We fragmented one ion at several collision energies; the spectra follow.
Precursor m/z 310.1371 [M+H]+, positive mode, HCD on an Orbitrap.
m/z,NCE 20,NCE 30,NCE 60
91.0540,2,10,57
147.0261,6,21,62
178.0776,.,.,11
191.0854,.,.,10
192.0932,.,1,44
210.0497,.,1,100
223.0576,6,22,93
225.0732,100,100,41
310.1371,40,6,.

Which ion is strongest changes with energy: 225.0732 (C15H13S+) at the low end, 210.0497 (C14H10S+) at the high end.
- Fragment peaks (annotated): 225.0732 C15H13S+, 223.0576 C15H11S+, 210.0497 C14H10S+, 192.0932 C15H12+, 191.0854 C15H11+, 178.0776 C14H10+, 147.0261 C9H7S+, 91.0540 C7H7+
- Deduce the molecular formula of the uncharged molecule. C18H19N3S
- Annotation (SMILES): c1ccc2c(c1)CSc1ccccc1C2CNC1=NCCN1
